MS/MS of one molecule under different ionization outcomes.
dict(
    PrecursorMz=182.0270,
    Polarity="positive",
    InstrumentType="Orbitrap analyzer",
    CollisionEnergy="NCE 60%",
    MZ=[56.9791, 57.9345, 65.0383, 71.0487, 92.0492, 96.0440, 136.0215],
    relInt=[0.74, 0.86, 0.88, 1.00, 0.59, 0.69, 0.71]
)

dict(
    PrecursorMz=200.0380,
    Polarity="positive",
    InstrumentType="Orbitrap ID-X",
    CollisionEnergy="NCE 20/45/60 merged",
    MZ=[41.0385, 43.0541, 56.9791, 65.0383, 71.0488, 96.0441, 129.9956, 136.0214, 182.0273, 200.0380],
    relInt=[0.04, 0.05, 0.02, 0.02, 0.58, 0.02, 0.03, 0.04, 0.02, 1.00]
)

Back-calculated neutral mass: 199.0303 from 182.0270 as [M+H-H2O]+; 199.0307 from 200.0380 as [M+H]+.
Suggest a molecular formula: C8H9NO3S
Write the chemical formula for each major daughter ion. from the [M+H-H2O]+ precursor, 136.0215 C7H6NS+, 71.0487 C4H7O+
SMILES: O=C(O)c1csc(C2CCCO2)n1
